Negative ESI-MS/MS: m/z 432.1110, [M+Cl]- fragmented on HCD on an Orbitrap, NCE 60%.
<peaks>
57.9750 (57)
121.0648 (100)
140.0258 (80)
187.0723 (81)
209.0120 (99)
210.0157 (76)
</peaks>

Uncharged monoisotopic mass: 397.1418
What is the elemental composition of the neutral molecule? C19H20ClN7O
The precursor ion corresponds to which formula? C19H20Cl2N7O-
What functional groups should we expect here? amide; benzene ring; piperidine; aryl chloride
2D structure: Cc1ccc(NC(=O)C2CCCN(c3ccc(-n4cncn4)nn3)C2)c(Cl)c1
